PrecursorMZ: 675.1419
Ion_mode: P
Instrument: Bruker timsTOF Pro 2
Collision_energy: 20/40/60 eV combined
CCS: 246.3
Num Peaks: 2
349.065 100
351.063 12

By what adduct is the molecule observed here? [2M+Na]+. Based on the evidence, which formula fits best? C14H18N2O3S2.
